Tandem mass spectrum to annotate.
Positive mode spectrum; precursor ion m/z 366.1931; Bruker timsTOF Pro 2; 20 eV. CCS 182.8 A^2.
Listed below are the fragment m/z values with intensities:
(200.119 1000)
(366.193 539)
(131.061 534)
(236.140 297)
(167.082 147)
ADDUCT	[M+H]+
FORMULA	C20H23N5O2
SMILES	CC(=O)NCc1cc(OC2CCN(Cc3cccc4cn[nH]c34)C2)ccn1
NAME	N-{[4-({1-[(1H-indazol-7-yl)methyl]pyrrolidin-3-yl}oxy)pyridin-2-yl]methyl}acetamide
